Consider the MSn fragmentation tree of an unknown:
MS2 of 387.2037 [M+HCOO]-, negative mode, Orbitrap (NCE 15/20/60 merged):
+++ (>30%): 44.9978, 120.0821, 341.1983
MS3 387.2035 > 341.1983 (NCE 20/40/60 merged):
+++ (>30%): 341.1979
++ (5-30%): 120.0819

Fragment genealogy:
C20H27N4O4- -(CH2O2)-> C19H25N4O2-
Q: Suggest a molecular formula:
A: C19H26N4O2
Q: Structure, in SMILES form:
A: Cc1ccc(NC(=O)C(C)Nc2cnn(CC3CCCO3)c2)cc1C
